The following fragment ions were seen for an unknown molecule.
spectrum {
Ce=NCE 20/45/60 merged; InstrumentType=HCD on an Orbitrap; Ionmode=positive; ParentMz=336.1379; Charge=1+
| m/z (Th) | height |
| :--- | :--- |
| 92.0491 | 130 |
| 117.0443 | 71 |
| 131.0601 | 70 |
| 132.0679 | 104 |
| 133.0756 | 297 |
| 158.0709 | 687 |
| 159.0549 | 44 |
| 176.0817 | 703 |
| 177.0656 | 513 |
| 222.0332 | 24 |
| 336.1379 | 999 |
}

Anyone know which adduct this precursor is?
[M+H]+
Write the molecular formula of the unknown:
C16H21N3O3S
Canonical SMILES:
Cn1cnc2cc(C(=O)NS(=O)(=O)CC3CCCCC3)ccc21
